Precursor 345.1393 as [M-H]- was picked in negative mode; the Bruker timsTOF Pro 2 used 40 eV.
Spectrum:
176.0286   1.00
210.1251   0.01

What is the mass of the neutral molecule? 346.1463. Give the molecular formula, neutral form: C17H22N4O2S. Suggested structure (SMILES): CCC(NC(=O)Nc1nc(-c2ccccc2)ns1)C1CCOCC1.
